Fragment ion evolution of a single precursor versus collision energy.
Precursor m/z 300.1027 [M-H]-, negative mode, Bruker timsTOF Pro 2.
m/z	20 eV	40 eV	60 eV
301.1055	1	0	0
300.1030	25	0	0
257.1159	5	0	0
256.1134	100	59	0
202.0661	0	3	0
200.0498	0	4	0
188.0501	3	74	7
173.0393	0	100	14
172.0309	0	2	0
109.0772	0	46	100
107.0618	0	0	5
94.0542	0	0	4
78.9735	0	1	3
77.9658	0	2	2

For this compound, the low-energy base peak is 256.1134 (C11H18N3O2S-) and the high-energy base peak is 109.0772 (C6H9N2-).
Interpreted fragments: 256.1134 C11H18N3O2S-; 188.0501 C6H10N3O2S-; 173.0393 C6H9N2O2S-; 109.0772 C6H9N2-. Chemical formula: C12H19N3O4S. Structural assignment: S(=O)(=O)(c1c(C)nn(C)c1C)N1CC(C)C(C(=O)O)C1.
